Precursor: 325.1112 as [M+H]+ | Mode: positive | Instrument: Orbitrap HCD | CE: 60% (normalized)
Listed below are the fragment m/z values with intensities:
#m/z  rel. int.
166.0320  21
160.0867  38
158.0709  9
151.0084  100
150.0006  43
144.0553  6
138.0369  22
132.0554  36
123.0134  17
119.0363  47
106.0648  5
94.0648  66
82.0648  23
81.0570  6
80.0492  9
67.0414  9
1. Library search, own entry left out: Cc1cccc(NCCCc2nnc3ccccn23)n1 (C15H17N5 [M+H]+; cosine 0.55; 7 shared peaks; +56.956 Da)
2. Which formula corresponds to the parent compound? C17H16N4OS
3. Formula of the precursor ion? C17H17N4OS+
4. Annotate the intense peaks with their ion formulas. 166.0320 C8H8NOS+; 160.0867 C9H10N3+; 158.0709 C9H8N3+; 150.0006 C7H4NOS+; 138.0369 C7H8NS+; 132.0554 C7H6N3+; 123.0134 C6H5NS+; 94.0648 C6H8N+
5. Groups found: amide; thioether; benzene ring; imidazole
6. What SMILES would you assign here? CSc1ccccc1NC(=O)c1ccc2nc(C3CC3)cn2n1
